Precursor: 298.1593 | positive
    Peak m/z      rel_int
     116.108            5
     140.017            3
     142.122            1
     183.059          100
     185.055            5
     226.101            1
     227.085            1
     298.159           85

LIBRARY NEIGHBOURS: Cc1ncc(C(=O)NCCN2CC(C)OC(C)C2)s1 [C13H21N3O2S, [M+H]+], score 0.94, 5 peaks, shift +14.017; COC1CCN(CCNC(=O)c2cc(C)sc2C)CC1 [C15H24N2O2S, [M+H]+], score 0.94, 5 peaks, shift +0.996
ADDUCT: [M+H]+
NEUTRAL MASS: 297.1511
CANDIDATE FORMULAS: C9H18F3N7O (-1.6 ppm), C14H23N3O2S (+3.1 ppm), C9H24ClN7S (+6.0 ppm), C11H27N3O2S2 (-8.2 ppm); 21 CHNOPSFCl formulas within 10 ppm
FORMULA: C14H23N3O2S
FRAGMENTS: 183.059 C8H11N2OS+, 116.108 C6H14NO+
SMILES: C(CNC(=O)c1sc(C)nc1C)N1CCOC(C)(C)C1
NAME: N-[2-(2,2-dimethylmorpholin-4-yl)ethyl]-2,4-dimethyl-1,3-thiazole-5-carboxamide
INSTRUMENT: Bruker timsTOF Pro 2
COLLISION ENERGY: 20 eV
CCS: 170.7
